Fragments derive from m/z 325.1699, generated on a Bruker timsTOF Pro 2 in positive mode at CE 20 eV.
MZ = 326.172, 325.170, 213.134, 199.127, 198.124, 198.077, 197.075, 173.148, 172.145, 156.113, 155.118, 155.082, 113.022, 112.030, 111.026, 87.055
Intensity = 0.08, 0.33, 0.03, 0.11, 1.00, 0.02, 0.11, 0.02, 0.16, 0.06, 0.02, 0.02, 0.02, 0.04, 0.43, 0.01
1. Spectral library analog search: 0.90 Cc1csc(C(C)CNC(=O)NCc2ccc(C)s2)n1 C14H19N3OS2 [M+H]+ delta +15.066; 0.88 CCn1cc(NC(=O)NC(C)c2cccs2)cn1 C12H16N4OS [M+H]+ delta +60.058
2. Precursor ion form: [M+H]+
3. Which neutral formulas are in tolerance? C13H18F2N8 (+1.2 ppm), C15H24N4O2S (+1.9 ppm), C17H22F2N2O2 (-7.1 ppm); 32 CHNOPSFCl formulas within 10 ppm
4. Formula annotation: C15H24N4O2S
5. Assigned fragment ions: 198.124 C9H16N3O2+, 197.075 C9H13N2OS+, 172.145 C8H18N3O+, 156.113 C7H14N3O+, 111.026 C6H7S+
6. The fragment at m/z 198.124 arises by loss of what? C6H9NS
7. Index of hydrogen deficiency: 6
8. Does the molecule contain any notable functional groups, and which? amide; tertiary amine; urea; piperazine; thiophene
9. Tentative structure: CC(=O)N1CCN(CCNC(=O)NCc2sccc2C)CC1
10. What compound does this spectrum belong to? 1-[2-(4-acetylpiperazin-1-yl)ethyl]-3-[(3-methylthiophen-2-yl)methyl]urea
